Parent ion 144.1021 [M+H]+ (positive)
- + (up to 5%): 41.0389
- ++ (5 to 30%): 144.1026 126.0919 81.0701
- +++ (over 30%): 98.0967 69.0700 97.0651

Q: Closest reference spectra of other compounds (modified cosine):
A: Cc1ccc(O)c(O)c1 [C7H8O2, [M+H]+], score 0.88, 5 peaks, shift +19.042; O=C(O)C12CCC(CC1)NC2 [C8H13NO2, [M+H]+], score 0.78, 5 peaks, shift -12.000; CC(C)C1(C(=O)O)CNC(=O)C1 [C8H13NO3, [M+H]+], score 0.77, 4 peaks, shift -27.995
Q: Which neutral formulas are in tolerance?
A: C7H13NO2 (+1.4 ppm)
Q: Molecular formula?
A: C7H13NO2
Q: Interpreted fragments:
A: 98.0967 C6H12N+, 97.0651 C6H9O+, 69.0700 C5H9+
Q: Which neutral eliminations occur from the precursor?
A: CH2O2 (formic acid (or H2O + CO)) to 98.0967
Q: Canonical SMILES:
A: NCC1(C(=O)O)CCCC1
Q: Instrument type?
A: Orbitrap ID-X
Q: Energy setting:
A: 20% (normalized)
